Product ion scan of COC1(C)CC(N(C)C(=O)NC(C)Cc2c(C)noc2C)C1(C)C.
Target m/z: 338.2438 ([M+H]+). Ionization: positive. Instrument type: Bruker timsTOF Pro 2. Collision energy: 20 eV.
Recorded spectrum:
| m/z | rel. int. | ion |
|---|---|---|
| 95.0859 | 9 | C7H11+ |
| 126.1283 | 100 | C8H16N+ |
| 155.1178 | 2 | C8H15N2O+ |
| 158.1553 | 5 | C9H20NO+ |
| 181.0975 | 3 | C9H13N2O2+ |
| 212.1399 | 3 | C10H18N3O2+ |
| 249.1977 | 2 |  |
| 306.2181 | 60 | C17H28N3O2+ |
| 338.2441 | 5 | C18H32N3O3+ |
